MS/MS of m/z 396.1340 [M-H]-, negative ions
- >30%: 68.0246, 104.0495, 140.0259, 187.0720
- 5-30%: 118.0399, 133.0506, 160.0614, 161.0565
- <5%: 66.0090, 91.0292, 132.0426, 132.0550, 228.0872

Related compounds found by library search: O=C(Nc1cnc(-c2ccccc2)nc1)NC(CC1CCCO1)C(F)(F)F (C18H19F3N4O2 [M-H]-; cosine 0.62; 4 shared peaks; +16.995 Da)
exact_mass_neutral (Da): 397.1418
Possible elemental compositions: C19H20ClN7O (-1.3 ppm), C16H26ClF2N3O2S (+2.6 ppm), C16H29ClFN3OS2 (-3.0 ppm), C12H16F5N9O (+3.7 ppm); 67 CHNOPSFCl formulas within 5 ppm
Molecular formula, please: C19H20ClN7O
Major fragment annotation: 187.0720 C8H7N6-, 161.0565 C6H5N6-, 160.0614 C7H6N5-, 104.0495 C7H6N-, 68.0246 C2H2N3-
Enter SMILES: Cc1ccc(NC(=O)C2CCCN(c3ccc(-n4cncn4)nn3)C2)c(Cl)c1
Instrument: Orbitrap ID-X
Collision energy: NCE 60
